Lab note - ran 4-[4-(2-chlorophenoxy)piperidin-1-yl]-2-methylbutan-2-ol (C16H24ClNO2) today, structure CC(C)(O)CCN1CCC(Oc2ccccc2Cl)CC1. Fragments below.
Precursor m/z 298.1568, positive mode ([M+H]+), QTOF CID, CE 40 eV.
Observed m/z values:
70.0660(0.02)  82.0655(0.06)  84.0814(0.03)  96.0812(0.24)  97.0889(0.23)  98.0966(0.09)  112.1124(0.07)  125.0158(0.08)  131.0491(0.02)  141.0105(0.09)  145.0651(0.02)  146.0730(0.07)  181.0417(0.11)  224.0840(1.00)
Ion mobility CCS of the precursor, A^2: 170.8
